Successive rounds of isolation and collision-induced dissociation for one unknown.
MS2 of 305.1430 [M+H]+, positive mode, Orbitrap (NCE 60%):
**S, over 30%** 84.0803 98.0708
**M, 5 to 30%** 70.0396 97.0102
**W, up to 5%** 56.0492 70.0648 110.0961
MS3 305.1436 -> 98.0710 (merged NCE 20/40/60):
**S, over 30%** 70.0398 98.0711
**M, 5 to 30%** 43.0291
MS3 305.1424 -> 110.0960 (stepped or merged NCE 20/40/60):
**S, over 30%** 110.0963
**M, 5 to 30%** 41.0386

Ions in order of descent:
C15H21N4OS+ -(C11H13NOS)-> C4H8N3+
C15H21N4OS+ -(C8H9N3OS)-> C7H12N+
Molecular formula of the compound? C15H20N4OS. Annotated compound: 1-[2-(4-ETHYL-4H-1,2,4-TRIAZOL-3-YL)PIPERIDIN-1-YL]-2-(THIOPHEN-3-YL)ETHAN-1-ONE. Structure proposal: CCn1cnnc1C1CCCCN1C(=O)Cc1ccsc1.
